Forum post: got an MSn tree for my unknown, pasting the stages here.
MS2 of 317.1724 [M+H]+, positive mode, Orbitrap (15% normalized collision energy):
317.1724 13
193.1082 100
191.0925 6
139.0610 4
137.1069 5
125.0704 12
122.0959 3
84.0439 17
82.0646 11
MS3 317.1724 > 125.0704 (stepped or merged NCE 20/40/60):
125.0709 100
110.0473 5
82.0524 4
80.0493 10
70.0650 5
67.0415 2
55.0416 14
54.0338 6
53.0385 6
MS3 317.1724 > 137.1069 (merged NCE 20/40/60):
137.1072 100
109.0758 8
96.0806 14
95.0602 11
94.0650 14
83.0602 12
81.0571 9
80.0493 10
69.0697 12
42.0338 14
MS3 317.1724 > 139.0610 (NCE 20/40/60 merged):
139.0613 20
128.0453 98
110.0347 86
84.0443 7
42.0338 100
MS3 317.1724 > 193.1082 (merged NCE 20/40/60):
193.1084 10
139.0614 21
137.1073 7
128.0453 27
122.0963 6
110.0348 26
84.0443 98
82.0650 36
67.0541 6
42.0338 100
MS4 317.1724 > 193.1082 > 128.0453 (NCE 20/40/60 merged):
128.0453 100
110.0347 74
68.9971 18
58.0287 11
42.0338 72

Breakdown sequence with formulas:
C15H21N6O2+ -(C9H12N4O)-> C6H9N2O+
C15H21N6O2+ -(C7H8N4O2)-> C8H13N2+
C15H21N6O2+ -(C10H14N2O)-> C5H7N4O+
C15H21N6O2+ -(C6H8N2O)-> C9H13N4O+
Question: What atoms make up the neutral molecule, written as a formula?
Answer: C15H20N6O2
Question: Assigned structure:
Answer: CCc1cnc(OC2CCN(C(=O)c3cn(C)nn3)CC2)nc1
